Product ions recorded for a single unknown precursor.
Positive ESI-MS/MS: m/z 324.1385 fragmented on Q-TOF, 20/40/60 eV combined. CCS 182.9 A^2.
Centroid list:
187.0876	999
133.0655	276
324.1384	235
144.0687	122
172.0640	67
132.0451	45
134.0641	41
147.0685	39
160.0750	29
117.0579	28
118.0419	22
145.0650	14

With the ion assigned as [M+H]+, the free molecule has mass 324.1385 - 1.0073 = 323.1312.
Elemental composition C15H21N3O3S (+2.7 ppm, RDBE 7), picked from 42 formulas within 10 ppm.
Which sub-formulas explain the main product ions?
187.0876 C11H11N2O+, loss of C4H11NO2S
172.0640 C10H8N2O+, loss of C5H14NO2S
144.0687 C9H8N2+, loss of C6H14NO3S
134.0641 C5H12NOS+, loss of C10H10N2O2
Structural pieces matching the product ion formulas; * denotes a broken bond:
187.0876 *Cc1nc(-c2ccc(OC)cc2)c[nH]1
172.0640 *c1nc(-c2ccc(OC)cc2)c[nH]1
144.0687 *c1ccc(-c2c[nH]c(*)n2)cc1
Best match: CCCCS(=O)(=O)NCc1nc(-c2ccc(OC)cc2)c[nH]1 [C15H21N3O3S]
